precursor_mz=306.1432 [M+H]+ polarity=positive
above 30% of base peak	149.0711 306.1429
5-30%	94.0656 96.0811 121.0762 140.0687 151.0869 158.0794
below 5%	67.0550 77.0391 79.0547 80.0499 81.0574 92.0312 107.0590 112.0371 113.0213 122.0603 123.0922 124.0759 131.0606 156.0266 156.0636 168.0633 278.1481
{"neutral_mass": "305.1351", "formula": "C13H18F3N3O2", "smiles": "CCN(CC(O)C(F)(F)F)C(=O)c1cncnc1C(C)C", "instrument": "Bruker timsTOF Pro 2", "collision_energy": "20/40/60 eV combined", "ccs": "166.7"}
